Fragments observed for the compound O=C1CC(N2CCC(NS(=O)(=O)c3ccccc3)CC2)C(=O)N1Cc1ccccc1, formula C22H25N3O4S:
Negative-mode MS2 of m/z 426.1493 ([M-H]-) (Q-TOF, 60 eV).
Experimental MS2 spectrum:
63.9626: 15 (O2S-)
64.9709: 6 (HO2S-)
92.0508: 40 (C6H6N-)
93.0338: 4 (C6H5O-)
118.0664: 35 (C8H8N-)
141.0014: 8 (C6H5O2S-)
156.0134: 84 (C6H6NO2S-)
163.0560: 12
175.1231: 5 (C11H15N2-)
182.0271: 7 (C8H8NO2S-)
239.0859: 100 (C11H15N2O2S-)
265.1005: 3 (C13H17N2O2S-)
